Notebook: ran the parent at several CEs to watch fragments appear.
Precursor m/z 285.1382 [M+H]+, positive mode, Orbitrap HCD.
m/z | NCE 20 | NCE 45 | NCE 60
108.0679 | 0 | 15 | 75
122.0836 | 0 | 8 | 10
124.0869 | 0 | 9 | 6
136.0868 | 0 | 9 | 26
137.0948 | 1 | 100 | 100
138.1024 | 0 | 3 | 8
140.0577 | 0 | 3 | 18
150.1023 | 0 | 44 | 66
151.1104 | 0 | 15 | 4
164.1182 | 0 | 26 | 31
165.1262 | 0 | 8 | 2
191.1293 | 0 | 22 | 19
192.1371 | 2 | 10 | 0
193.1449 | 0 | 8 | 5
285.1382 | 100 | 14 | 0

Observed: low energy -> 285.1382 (C12H21N4O2S+) base peak; high energy -> 137.0948 (C7H11N3+) base peak.
1. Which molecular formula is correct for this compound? C12H20N4O2S
2. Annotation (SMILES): c1c(C)nc(C)nc1N1CCN(S(=O)(=O)CC)CC1
